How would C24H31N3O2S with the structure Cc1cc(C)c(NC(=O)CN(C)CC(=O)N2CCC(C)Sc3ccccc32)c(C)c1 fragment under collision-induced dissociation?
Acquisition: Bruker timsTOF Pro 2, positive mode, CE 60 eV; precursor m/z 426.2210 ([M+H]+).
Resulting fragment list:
```
117.0584; 0.20 C8H7N+
119.0863; 0.07 C9H11+
133.0936; 0.05
134.0970; 0.04 C9H12N+
136.0224; 0.05 C7H6NS+
144.0817; 0.05 C10H10N+
148.1131; 1.00 C10H14N+
150.0382; 0.75 C8H8NS+
152.0350; 0.05
158.0972; 0.52 C11H12N+
161.0844; 0.15 C10H11NO+
164.0535; 0.09 C9H10NS+
166.0330; 0.06 C8H8NOS+
178.0330; 0.05 C9H8NOS+
192.0849; 0.17 C11H14NS+
219.1499; 0.04 C13H19N2O+
```
CCS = 203.1
